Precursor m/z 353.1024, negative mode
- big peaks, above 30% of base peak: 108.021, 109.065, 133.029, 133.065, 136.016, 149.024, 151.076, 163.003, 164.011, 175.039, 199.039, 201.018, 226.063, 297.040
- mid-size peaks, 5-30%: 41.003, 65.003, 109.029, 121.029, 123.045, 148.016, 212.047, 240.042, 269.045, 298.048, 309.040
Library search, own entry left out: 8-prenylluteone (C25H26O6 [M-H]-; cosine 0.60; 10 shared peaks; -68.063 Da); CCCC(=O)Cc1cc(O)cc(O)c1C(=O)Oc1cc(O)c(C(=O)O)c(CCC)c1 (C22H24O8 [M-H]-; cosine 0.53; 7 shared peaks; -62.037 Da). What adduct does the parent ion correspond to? [M-H]-. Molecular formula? C20H18O6. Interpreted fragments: 297.040 C16H9O6-, 199.039 C12H7O3-, 175.039 C10H7O3-, 149.024 C8H5O3-, 133.029 C8H5O2-. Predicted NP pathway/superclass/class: Shikimates and Phenylpropanoids / Isoflavonoids. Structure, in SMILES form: c1(O)cc(O)c2c(=O)c(-c3ccc(O)cc3O)coc2c1CC=C(C)C. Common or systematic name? 2,3-Dehydrokievitone. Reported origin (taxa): Phaseolus vulgaris, Lupinus luteus, Phaseolus lunatus and others. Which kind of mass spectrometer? Orbitrap ID-X. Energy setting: NCE 60%.
